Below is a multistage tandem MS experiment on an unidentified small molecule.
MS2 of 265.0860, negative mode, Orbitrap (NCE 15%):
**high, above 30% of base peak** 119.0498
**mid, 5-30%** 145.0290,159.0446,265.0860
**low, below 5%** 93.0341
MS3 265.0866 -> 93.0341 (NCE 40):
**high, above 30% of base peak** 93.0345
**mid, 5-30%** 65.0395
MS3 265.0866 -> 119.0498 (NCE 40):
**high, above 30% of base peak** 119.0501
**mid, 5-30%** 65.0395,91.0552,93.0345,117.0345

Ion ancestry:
C17H13O3- -(C11H8O2)-> C6H5O-
C17H13O3- -(C9H6O2)-> C8H7O-
Which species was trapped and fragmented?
[M-H]-
State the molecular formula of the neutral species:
C17H14O3
Chemical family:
Hydroxycinnamic acids and derivatives
Name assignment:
2-HBA
In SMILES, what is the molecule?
O=C(C=Cc1ccccc1O)C=Cc1ccccc1O
